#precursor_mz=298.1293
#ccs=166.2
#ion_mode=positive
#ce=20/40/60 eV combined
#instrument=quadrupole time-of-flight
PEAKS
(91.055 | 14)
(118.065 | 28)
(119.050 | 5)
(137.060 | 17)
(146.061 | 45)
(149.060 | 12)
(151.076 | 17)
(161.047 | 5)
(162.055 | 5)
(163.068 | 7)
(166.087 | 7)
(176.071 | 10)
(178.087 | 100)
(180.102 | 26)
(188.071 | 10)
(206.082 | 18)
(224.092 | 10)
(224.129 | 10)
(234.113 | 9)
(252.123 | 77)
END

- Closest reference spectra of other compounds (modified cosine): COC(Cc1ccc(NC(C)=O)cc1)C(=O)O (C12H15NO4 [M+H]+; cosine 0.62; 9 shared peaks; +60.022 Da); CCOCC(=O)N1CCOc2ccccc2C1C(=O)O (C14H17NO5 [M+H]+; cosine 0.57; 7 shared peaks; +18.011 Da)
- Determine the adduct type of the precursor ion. [M+H]+
- Which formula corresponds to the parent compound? C14H19NO6
- Characteristic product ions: 91.055 = benzyl/tropylium
- Identify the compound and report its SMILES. C(Cc1ccc(O)c(OC)c1)(NC(=O)COCC)C(=O)O
